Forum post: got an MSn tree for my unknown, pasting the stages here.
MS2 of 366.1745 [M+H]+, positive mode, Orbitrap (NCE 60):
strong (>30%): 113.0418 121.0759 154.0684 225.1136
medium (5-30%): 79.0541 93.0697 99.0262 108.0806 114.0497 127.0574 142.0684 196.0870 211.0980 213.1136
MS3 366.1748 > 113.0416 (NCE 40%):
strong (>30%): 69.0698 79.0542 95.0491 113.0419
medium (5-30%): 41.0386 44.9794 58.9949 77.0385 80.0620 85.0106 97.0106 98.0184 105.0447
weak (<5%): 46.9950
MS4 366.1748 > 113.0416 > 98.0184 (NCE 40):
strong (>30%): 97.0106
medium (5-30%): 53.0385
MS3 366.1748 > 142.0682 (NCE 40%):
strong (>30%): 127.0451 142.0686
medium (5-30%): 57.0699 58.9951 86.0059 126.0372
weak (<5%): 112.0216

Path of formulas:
C20H24N5S+ -(C13H12N4)-> C7H12NS+
- Which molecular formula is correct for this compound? C20H23N5S
- 2D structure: CC(C)(C)c1csc(CNc2nc(-c3cccnc3)nc3c2CCC3)n1
